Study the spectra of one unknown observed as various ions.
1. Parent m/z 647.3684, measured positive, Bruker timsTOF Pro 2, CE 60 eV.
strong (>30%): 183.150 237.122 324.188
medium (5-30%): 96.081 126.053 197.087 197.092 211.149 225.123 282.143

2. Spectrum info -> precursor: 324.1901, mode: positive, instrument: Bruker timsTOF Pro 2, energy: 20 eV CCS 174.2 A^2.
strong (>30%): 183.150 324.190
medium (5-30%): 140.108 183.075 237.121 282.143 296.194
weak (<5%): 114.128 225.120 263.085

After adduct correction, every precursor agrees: 323.1806 from 647.3684 as [2M+H]+; 323.1828 from 324.1901 as [M+H]+.
Formula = C14H24F3N3O2
Fragments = from the [M+H]+ precursor, 296.194 C13H25F3N3O+, 282.143 C11H19F3N3O2+, 237.121 C10H16F3N2O+, 183.150 C10H19N2O+, 140.108 C8H14NO+
Name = 2-[3,3-dimethyl-5-oxo-4-(propan-2-yl)piperazin-1-yl]-N-methyl-N-(2,2,2-trifluoroethyl)acetamide
Smiles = CC(C)N1C(=O)CN(CC(=O)N(C)CC(F)(F)F)CC1(C)C
